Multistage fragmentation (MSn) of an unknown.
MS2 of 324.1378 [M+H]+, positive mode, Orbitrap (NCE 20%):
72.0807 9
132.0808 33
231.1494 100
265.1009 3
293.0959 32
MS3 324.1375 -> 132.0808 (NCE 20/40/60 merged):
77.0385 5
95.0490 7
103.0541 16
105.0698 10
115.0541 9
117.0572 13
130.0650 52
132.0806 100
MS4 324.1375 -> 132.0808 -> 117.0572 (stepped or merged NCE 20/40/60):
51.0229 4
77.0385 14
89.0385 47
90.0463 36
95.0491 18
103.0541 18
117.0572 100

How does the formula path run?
C15H22N3O3S+ -(C6H12N2O3S)-> C9H10N+ -(CH3)-> C8H7N+
- Which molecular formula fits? C15H21N3O3S
- Assigned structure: C1c2ccccc2CC(C(=O)N2CCCC2)N1S(=O)(=O)NC
- What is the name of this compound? N-methyl-3-(pyrrolidine-1-carbonyl)-1,2,3,4-tetrahydroisoquinoline-2-sulfonamide
